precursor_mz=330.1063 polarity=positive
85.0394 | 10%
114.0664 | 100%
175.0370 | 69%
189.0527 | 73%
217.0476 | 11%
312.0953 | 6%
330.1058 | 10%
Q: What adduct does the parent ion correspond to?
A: [M+H]+
Q: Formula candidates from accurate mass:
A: C14H14F3N3O3 (+0.9 ppm), C11H23NO6S2 (+7.1 ppm), C14H20ClN3O2S (+7.7 ppm); 62 CHNOPSFCl formulas within 10 ppm
Q: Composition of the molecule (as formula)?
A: C14H14F3N3O3
Q: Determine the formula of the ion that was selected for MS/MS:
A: C14H15F3N3O3+
Q: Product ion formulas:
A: 217.0476 C10H8F3O2+, 189.0527 C9H8F3O+, 175.0370 C8H6F3O+, 114.0664 C4H8N3O+, 85.0394 C3H5N2O+
Q: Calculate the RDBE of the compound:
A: 8
Q: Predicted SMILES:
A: N(Cc1nc(C)no1)C(=O)CCc1ccc(OC(F)(F)F)cc1
Q: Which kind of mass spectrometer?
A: Bruker timsTOF Pro 2
Q: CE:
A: 20 eV
Q: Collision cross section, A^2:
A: 165.4
